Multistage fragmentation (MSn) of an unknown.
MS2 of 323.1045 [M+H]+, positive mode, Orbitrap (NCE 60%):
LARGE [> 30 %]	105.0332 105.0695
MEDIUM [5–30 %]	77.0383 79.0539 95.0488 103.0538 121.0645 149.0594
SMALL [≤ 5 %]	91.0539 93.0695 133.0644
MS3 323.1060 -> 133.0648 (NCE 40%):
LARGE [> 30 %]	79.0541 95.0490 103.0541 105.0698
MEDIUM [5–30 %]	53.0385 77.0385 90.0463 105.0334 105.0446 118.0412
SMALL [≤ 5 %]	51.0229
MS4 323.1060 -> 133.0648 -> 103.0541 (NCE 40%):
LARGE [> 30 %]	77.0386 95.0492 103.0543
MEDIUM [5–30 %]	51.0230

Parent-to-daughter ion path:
C15H19N2O4S+ -(C6H10N2O3S)-> C9H9O+ -(CH2O)-> C8H7+
{"formula": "C15H18N2O4S", "name": "N-[5-(propan-2-yl)-1,2-oxazol-3-yl]-3,4-dihydro-2H-1-benzopyran-8-sulfonamide", "smiles": "CC(C)c1cc(NS(=O)(=O)c2cccc3c2OCCC3)no1"}
